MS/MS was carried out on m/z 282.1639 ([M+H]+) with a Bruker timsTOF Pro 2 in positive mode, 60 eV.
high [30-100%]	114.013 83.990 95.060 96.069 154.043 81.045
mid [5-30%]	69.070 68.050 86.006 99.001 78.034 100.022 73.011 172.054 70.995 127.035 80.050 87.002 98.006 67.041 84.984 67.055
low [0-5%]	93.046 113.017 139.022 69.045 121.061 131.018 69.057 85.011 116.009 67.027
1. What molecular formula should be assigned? C14H23N3OS
2. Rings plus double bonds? 5
3. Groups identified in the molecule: alcohol; thioether
4. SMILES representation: OCc1nnc(SCC2CCCCCC2)n1C1CC1
